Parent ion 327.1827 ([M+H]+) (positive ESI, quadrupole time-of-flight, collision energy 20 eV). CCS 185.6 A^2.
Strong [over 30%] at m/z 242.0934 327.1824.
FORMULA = C18H22N4O2
FRAGMENTS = 242.0934 C13H12N3O2+
NEUTRAL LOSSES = C5H11N (piperidine) to 242.0934
SMILES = Cc1ccc(NC(=O)c2cn[nH]c2C)cc1C(=O)N1CCCCC1
